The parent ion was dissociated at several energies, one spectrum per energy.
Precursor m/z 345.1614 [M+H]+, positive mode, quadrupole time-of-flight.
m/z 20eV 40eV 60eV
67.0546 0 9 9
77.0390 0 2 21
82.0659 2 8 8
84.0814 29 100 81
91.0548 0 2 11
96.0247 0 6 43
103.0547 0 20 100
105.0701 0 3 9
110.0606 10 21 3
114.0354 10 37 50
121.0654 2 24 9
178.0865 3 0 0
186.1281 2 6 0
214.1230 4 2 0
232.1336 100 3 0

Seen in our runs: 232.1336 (C14H18NO2+) tops the low-energy scan, 103.0547 (C8H7+) tops the high-energy scan.
Write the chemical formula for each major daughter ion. 232.1336 C14H18NO2+, 114.0354 C5H5FNO+, 110.0606 C6H8NO+, 103.0547 C8H7+, 96.0247 C5H3FN+, 84.0814 C5H10N+, 77.0390 C6H5+. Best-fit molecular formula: C19H21FN2O3. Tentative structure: O=C(C(O)Cc1ccccc1)N1CCC(Oc2ncccc2F)CC1.
